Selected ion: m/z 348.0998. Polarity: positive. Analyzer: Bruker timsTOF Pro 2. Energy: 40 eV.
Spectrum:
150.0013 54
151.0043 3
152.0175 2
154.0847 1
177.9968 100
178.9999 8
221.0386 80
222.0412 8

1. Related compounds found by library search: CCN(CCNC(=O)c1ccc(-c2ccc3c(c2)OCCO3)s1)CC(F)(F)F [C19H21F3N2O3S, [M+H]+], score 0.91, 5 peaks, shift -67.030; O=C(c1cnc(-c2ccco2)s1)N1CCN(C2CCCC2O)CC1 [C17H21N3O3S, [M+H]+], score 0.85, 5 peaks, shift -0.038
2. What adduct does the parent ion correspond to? [M+H]+
3. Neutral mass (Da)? 347.0915
4. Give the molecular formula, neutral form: C14H16F3N3O2S
5. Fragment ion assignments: 221.0386 C10H9N2O2S+; 177.9968 C8H4NO2S+; 150.0013 C7H4NOS+
6. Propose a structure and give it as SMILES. N(CCN(CC)CC(F)(F)F)C(=O)c1cnc(-c2ccco2)s1
